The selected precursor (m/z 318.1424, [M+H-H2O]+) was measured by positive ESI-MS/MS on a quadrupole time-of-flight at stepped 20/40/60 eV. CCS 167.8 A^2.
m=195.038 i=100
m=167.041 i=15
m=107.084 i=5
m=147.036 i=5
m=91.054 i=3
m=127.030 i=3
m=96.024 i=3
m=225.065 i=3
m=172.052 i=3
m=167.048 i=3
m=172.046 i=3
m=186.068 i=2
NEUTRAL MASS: 335.1445
CANDIDATE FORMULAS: C20H21N3S (+0.2 ppm), C11H25Cl2F2N5 (+0.5 ppm), C17H19F2N3O2 (+3.4 ppm), C11H21N5O7 (+4.7 ppm); 43 CHNOPSFCl formulas within 10 ppm
FORMULA: C17H19F2N3O2
SMILES: O=C(NCC1(C2(O)CCC2)CC1)c1c(C(F)F)nc2ccccn12
